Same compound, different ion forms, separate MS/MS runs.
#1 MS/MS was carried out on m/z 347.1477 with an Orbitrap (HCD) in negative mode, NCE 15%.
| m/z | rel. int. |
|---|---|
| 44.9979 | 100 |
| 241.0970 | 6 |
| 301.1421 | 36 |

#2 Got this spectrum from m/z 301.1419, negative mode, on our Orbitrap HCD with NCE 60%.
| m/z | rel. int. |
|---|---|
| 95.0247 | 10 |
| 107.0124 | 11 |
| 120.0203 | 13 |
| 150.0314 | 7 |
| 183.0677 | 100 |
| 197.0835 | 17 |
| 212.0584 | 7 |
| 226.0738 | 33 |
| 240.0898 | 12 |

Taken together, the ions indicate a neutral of 302.1495 from 347.1477 as [M+HCOO]-; 302.1492 from 301.1419 as [M-H]-.
Question: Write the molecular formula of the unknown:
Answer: C14H18N6O2
Question: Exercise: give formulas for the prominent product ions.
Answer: from the [M+HCOO]- precursor, 301.1421 C14H17N6O2-
Question: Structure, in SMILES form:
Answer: CCn1nccc1CN(CCO)c1ncnc2onc(C)c12
